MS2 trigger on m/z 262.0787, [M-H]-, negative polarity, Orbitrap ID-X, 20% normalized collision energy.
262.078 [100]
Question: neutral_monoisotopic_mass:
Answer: 263.0859
Question: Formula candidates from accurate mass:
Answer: C16H10FN3 (+0.4 ppm), C9H18N3O2PS (+0.9 ppm), C6H8F3N9 (+1.9 ppm), C13H11F2N3O (-4.0 ppm); 7 CHNOPSFCl formulas within 5 ppm
Question: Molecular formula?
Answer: C16H10FN3
